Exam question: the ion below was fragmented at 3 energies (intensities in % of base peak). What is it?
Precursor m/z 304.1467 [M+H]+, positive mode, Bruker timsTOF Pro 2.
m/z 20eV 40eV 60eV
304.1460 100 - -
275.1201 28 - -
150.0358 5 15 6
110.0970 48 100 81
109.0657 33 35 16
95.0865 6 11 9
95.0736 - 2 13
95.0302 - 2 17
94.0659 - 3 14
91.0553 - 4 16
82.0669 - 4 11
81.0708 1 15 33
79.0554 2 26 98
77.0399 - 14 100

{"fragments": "275.1201 C15H16FN2O2+; 150.0358 C8H5FNO+; 110.0970 C7H12N+; 95.0865 C7H11+; 95.0736 C6H9N+; 82.0669 C5H8N+; 81.0708 C6H9+", "formula": "C16H18FN3O2", "smiles": "O=C(NCc1noc2ccc(F)cc12)C1NCC12CCCC2"}
